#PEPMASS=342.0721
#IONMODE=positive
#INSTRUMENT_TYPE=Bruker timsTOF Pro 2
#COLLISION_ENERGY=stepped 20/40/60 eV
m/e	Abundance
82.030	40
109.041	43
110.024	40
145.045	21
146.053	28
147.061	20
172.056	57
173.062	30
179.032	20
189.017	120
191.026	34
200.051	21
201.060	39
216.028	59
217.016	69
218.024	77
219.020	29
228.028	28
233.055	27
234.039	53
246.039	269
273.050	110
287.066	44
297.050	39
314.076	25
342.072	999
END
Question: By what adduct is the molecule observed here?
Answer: [M+H]+
Question: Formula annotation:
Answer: C17H12FN3O2S
Question: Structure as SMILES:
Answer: O=c1[nH]c(Cc2ccon2)nc2sc(C)c(-c3ccc(F)cc3)c12
